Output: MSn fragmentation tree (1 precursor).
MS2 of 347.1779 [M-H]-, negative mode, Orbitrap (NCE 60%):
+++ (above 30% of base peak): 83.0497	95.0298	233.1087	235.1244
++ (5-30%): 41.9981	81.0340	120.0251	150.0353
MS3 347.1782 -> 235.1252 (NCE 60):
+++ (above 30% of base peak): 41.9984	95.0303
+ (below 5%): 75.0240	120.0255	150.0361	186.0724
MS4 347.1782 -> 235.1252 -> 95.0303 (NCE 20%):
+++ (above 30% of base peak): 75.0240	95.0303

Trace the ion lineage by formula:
C19H24FN2O3- -(C6H8O2)-> C13H16FN2O- -(C7H12N2O)-> C6H4F-
FORMULA	C19H25FN2O3
SMILES	C1CCC(O)(C(=O)N2CCC(C(=O)NCc3ccc(F)cc3)CC2)C1
NAME	N-[(4-fluorophenyl)methyl]-1-(1-hydroxycyclopentanecarbonyl)piperidine-4-carboxamide
